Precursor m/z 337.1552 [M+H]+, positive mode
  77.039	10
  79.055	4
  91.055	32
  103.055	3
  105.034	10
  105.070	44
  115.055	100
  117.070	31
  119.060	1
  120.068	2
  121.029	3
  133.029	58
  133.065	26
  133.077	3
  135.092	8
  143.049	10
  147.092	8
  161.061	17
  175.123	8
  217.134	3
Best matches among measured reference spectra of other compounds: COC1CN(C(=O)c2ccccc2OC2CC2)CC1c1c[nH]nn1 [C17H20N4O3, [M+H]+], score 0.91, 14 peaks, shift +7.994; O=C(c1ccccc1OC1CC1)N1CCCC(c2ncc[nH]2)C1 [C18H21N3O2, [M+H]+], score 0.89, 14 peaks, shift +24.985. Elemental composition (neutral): C20H20N2O3. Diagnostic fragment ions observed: 105.034 = benzoyl; 77.039 = phenyl. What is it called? 5-(2-cyclopropoxybenzoyl)-1-methyl-2,3,4,5-tetrahydro-1H-1,5-benzodiazepin-2-one. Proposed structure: CN1C(=O)CCN(C(=O)c2ccccc2OC2CC2)c2ccccc21. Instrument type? Bruker timsTOF Pro 2. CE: 40 eV. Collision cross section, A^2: 177.4.
